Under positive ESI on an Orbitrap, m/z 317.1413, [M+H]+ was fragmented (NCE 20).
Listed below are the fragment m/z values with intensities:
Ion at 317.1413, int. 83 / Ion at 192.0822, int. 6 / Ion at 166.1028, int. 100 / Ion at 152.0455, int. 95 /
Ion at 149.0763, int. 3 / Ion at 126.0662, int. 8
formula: C16H17FN4O2
smiles: c12cccc(F)c1C(C)N(C(=O)Nc1cc(OC)ncn1)CC2
